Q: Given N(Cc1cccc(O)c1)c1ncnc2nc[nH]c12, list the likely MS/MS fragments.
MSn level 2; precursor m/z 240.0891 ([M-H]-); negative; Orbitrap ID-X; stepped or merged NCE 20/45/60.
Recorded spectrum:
strong (>30%): 240.0882 134.0467 133.0389
medium (5-30%): 132.0311 107.0359 106.0280
weak (<5%): 117.0203 92.0250
